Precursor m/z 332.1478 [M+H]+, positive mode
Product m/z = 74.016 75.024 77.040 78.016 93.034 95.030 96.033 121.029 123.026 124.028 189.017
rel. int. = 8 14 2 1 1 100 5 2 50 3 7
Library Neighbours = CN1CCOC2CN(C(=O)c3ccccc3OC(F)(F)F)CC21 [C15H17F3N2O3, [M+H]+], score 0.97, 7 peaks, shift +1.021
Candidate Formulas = C11H26FN3O3S2 (+1.7 ppm), C16H20F3NO3 (+3.0 ppm), C11H18F5N5O (-7.9 ppm), C11H19ClFN9 (-9.3 ppm), C22H18FNO (+9.9 ppm); 47 CHNOPSFCl formulas within 10 ppm
Formula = C16H20F3NO3
Rdbe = 6
Smiles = CCCC1(CO)CCN(C(=O)c2ccccc2OC(F)(F)F)C1
Instrument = Bruker timsTOF Pro 2
Collision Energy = 60 eV
